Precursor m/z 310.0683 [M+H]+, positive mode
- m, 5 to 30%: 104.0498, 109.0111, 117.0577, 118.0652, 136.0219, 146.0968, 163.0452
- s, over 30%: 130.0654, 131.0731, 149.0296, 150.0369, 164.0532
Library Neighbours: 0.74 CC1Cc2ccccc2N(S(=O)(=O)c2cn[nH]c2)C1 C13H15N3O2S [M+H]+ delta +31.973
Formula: C13H15N3O2S2
Fragments: 164.0532 C9H10NS+, 150.0369 C8H8NS+, 149.0296 C8H7NS+, 146.0968 C10H12N+, 136.0219 C7H6NS+, 118.0652 C8H8N+, 117.0577 C8H7N+, 109.0111 C6H5S+
Smiles: CC1Sc2ccccc2N(S(=O)(=O)c2c[nH]cn2)C1C
Instrument: Bruker timsTOF Pro 2
Collision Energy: 60 eV
Ccs: 167.1
